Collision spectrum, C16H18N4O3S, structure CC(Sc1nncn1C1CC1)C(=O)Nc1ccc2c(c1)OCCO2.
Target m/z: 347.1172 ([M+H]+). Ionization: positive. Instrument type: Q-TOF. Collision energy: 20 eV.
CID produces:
(168.059 4)
(196.055 100)
(198.051 6)
(206.082 6)
(347.118 20)
Collision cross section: 182.6
